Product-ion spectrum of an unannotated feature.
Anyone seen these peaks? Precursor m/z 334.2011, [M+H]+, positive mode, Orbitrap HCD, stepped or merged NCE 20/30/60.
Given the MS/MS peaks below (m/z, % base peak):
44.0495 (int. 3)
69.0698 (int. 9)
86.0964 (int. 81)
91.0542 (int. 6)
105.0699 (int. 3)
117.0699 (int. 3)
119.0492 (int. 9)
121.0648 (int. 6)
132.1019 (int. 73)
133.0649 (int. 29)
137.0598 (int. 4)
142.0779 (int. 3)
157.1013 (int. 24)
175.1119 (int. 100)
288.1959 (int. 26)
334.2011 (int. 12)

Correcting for [M+H]+, the parent compound comes out at 334.2011 - 1.0073 = 333.1938 Da.
Of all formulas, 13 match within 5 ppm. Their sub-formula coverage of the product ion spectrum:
C19H27NO4 -0.6 ppm, 100%
C13H28N5O3P +2.5 ppm, 49%
C12H27N7O2S -2.6 ppm, 55%
C19H27NO4 was retained as the molecular formula: -0.6 ppm, RDBE 7, best fragment agreement.
Fragments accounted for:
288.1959 C18H26NO2+, loss of formic acid (or H2O + CO) (CH2O2)
175.1119 C12H15O+, loss of C7H13NO3
157.1013 C12H13+, loss of C7H15NO4
133.0649 C9H9O+, loss of C10H19NO3
132.1019 C6H14NO2+, loss of C13H14O2
119.0492 C8H7O+, loss of C11H21NO3
86.0964 C5H12N+, loss of C14H16O4; leucine/isoleucine immonium
Class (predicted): Organic acids and derivatives / Carboxylic acids and derivatives
Our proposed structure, C1Cc2cc(CC(=O)NC(C(=O)O)C(C)CC)ccc2OC1(C)C, matches the formula C19H27NO4.
